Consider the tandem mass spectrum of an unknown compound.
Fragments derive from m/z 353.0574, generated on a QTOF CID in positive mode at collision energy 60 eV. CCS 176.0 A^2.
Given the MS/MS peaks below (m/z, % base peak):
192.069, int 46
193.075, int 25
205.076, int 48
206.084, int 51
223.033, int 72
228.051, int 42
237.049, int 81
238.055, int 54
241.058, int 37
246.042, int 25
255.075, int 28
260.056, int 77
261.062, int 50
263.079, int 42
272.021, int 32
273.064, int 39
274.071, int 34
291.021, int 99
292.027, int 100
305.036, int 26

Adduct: [M+H]+
Neutral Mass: 352.0493
Precursor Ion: C16H12F3N2O2S+
Fragments: 305.036 C15H8F3N2S+, 291.021 C14H6F3N2S+, 263.079 C14H10F3N2+, 261.062 C14H8F3N2+, 193.075 C13H9N2+, 192.069 C13H8N2+
Formula: C16H11F3N2O2S
Rdbe: 11
Groups: carboxylic acid, nitrile, thioether, benzene ring, pyridine, trifluoromethyl
Smiles: Cc1ccc(-c2cc(C(F)(F)F)c(C#N)c(SCC(=O)O)n2)cc1
